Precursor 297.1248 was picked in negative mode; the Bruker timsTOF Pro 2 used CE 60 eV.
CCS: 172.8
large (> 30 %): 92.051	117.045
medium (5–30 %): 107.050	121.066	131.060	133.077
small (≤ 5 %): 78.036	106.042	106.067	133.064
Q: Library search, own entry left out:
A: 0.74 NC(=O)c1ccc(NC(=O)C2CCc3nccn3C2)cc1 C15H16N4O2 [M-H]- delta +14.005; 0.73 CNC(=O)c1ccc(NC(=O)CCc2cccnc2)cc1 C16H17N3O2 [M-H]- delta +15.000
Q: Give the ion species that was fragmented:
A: [M-H]-
Q: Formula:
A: C17H18N2O3
Q: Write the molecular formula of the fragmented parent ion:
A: C17H17N2O3-
Q: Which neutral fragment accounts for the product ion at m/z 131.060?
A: C9H10O3
Q: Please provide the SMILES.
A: Cc1ccc2c(c1)CN(Cc1ncccc1C(=O)O)CCO2
